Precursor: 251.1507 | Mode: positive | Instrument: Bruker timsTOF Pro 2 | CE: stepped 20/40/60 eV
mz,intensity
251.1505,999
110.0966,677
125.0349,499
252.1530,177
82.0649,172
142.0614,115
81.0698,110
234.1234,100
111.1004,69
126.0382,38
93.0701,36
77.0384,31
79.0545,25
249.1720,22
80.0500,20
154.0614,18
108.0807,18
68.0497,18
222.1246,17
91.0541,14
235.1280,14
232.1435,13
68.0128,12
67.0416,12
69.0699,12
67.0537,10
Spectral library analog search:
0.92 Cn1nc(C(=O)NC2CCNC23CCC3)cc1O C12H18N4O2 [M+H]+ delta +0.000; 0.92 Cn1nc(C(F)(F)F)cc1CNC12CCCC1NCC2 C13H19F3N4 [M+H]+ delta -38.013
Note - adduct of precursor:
[M+H]+
Candidate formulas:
C12H18N4O2 (+1.8 ppm), C10H23N2O3P (-4.8 ppm), C7H19ClN8 (+5.2 ppm), C11H23ClN2O2 (-5.5 ppm), C11H22O6 (+7.1 ppm); 7 CHNOPSFCl formulas within 10 ppm
Suggest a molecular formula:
C12H18N4O2
Total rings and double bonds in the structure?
6
Output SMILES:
Cn1nc(C(=O)NC23CCCC2NCC3)cc1O
